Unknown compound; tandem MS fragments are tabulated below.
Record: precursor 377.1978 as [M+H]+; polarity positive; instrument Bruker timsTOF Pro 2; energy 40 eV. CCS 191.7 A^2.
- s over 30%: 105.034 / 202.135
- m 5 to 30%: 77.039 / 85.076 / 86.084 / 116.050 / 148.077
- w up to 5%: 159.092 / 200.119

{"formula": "C22H24N4O2", "smiles": "CC(NC(=O)c1ccccc1)C(=O)N1CCN(Cc2ccc(C#N)cc2)CC1"}
